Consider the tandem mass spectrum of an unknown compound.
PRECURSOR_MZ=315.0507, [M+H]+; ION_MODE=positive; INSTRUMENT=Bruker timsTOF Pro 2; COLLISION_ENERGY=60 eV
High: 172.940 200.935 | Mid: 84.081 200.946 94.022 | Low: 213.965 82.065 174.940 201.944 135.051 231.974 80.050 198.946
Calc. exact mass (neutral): 314.0430. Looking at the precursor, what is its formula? C13H17BrFN2O+. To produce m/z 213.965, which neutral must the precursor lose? C5H11NO. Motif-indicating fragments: 84.081 = tetrahydropyridinium (piperidine type). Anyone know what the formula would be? C13H16BrFN2O. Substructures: amide, secondary amine, benzene ring, piperidine, aryl fluoride, aryl bromide. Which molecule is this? 2-bromo-5-fluoro-N-methyl-N-(piperidin-4-yl)benzamide. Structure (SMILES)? CN(C(=O)c1cc(F)ccc1Br)C1CCNCC1.
